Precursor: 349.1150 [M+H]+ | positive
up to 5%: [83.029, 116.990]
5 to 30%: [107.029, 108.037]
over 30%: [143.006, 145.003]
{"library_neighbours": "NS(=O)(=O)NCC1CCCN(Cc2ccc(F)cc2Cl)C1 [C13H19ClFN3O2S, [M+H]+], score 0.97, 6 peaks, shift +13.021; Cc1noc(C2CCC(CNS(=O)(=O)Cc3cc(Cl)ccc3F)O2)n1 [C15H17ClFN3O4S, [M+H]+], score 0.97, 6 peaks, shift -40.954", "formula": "C15H22ClFN2O2S", "fragments": "143.006 C7H5ClF+; 108.037 C7H5F+; 107.029 C7H4F+", "name": "N-{1-[(3-chloro-2-fluorophenyl)methyl]piperidin-4-yl}propane-1-sulfonamide", "smiles": "CCCS(=O)(=O)NC1CCN(Cc2cccc(Cl)c2F)CC1", "instrument": "Bruker timsTOF Pro 2", "collision_energy": "60 eV", "ccs": "176.5"}
